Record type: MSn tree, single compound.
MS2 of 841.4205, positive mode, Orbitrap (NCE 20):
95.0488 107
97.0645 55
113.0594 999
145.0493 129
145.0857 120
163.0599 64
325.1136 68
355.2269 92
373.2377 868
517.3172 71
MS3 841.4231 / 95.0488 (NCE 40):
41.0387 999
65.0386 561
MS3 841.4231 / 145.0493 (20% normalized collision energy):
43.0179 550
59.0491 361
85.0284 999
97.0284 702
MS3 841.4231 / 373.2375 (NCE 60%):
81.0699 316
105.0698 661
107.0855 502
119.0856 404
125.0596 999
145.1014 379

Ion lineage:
C42H65O17+, minus C36H58O16 gives C6H7O+
C42H65O17+, minus C36H56O13 gives C6H9O4+
C42H65O17+, minus C19H32O13 gives C23H33O4+
Determine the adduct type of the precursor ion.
[M+H]+
Give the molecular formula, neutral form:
C42H64O17
What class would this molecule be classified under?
Organooxygen compounds / Carbohydrates and carbohydrate conjugates
Structure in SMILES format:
COC1CC(OC2CCC3(C)C(CCC45CCC(C6=CC(=O)OC6)C(C)(CCC43)C5=O)C2)OC(C)C1OC1OC(COC2OC(CO)C(O)C(O)C2O)C(O)C(O)C1O
